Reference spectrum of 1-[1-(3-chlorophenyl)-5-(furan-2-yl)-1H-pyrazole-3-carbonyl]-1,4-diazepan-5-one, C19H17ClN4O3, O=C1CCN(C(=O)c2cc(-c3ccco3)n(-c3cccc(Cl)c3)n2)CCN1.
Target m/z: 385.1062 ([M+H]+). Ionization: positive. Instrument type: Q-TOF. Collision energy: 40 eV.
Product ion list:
strong (>30%): 271.028 [C14H8ClN2O2+]
medium (5-30%): 98.061 [C5H8NO+] 208.065 270.044 [C14H9ClN3O+] 313.086 [C16H14ClN4O+] 314.071 [C16H13ClN3O2+]
weak (<5%): 180.069 [C12H8N2+] 385.107 [C19H18ClN4O3+]
Ion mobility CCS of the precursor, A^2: 187.8
